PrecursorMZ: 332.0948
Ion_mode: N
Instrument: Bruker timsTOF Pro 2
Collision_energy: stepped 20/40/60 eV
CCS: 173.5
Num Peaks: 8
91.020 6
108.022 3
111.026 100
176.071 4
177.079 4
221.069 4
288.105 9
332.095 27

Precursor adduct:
[M-H]-
So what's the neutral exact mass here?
333.1013
Which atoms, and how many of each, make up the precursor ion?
C17H15FNO5-
List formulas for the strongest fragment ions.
288.105 C16H15FNO3-; 221.069 C11H11NO4-; 177.079 C10H11NO2-; 176.071 C10H10NO2-; 111.026 C6H4FO-
Suggest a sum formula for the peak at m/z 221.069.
C11H11NO4-
Losses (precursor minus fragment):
CO2 (carbon dioxide) to 288.105
What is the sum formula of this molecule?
C17H16FNO5
Ring/double-bond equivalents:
10
Which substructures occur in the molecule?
carboxylic acid; amide; benzene ring; pyrrolidine; furan; aryl fluoride
Candidate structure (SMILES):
O=C(O)C1CCCN1C(=O)c1ccc(COc2ccc(F)cc2)o1
Identified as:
(2R)-1-{5-[(4-fluorophenoxy)methyl]furan-2-carbonyl}pyrrolidine-2-carboxylic acid
